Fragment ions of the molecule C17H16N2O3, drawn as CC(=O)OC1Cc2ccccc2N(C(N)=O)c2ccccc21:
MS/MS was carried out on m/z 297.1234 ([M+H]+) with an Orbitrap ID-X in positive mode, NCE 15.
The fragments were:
237.1021 (100), 194.0964 (33), 220.0759 (2), 192.0809 (2)
